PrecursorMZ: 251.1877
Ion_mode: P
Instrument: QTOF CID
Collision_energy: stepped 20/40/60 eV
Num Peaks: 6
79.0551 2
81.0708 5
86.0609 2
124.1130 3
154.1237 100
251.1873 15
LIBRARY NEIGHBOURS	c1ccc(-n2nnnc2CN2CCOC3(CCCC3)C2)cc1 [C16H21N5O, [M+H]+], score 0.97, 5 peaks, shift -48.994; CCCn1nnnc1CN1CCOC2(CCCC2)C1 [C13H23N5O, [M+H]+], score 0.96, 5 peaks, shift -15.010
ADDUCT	[M+H]+
FORMULA	C13H22N4O
PRECURSOR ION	C13H23N4O+
NAME	9-[(4,5-dimethyl-4H-1,2,4-triazol-3-yl)methyl]-6-oxa-9-azaspiro[4.5]decane
SMILES	C1CCCC12CN(Cc1nnc(C)n1C)CCO2
